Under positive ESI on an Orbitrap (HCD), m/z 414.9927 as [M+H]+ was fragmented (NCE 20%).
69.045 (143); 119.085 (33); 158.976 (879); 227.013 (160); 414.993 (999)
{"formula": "C18H14Cl4N2O", "fragments": "227.013 C10H9Cl2N2+; 158.976 C7H5Cl2+; 69.045 C3H5N2+", "class": "Benzylethers", "groups": "benzene ring, imidazole, aryl chloride", "smiles": "Clc1ccc(COC(Cn2ccnc2)c2ccc(Cl)cc2Cl)c(Cl)c1", "name": "Miconazole"}
